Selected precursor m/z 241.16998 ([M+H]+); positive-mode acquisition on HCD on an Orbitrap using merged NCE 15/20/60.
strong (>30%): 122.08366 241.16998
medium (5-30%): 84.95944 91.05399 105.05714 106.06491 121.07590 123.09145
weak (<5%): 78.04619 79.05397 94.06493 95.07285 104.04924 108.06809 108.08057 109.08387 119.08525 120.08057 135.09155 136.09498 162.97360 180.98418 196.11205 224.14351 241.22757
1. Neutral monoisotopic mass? 240.1626
2. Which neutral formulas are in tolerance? C16H20N2 (+0.2 ppm), C6H18F2N8 (+1.9 ppm), C13H21FN2O (-4.5 ppm)
3. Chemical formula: C16H20N2
4. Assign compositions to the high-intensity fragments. 123.09145 C7H11N2+, 122.08366 C7H10N2+, 121.07590 C7H9N2+, 106.06491 C7H8N+, 91.05399 C7H7+
5. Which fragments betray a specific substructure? 91.05399 = benzyl/tropylium
6. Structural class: Benzenoids > Benzene and substituted derivatives > Phenylpropylamines
7. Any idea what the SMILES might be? Cc1ccc(NCCCc2ccccc2)c(N)c1
8. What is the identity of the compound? JSH-23
